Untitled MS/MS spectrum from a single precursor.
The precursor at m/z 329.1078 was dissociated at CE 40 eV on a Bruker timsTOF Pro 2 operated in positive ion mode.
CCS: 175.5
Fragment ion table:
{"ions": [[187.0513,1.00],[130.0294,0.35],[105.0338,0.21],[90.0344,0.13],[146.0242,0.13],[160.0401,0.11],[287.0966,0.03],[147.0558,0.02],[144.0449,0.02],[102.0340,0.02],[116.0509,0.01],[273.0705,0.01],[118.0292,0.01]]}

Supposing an [M+H]+ ion, M works out to 329.1078 - 1.0073 = 328.1005 Da.
My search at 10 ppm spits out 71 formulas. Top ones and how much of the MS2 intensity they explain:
C13H17FN4O3S 0.0 ppm, 100%
C9H16N10S2 +1.3 ppm, 100%
C13H15ClF2N6 -2.9 ppm, 100%
C16H16N4O2S +3.4 ppm, 100%
C18H14F2N2O2 -5.5 ppm, 100%
The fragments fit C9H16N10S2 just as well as C16H16N4O2S, but the true formula is C16H16N4O2S (+3.4 ppm, RDBE 11).
The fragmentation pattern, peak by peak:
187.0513 C10H7N2O2+, loss of C6H10N2S
130.0294 C8H4NO+, loss of C8H13N3OS
105.0338 C7H5O+, loss of C9H12N4OS; benzoyl
90.0344 C6H4N+, loss of C10H13N3O2S
Formula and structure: C16H16N4O2S; CCCc1cnc(NC(=O)c2ccccc2-c2nnc(C)o2)s1
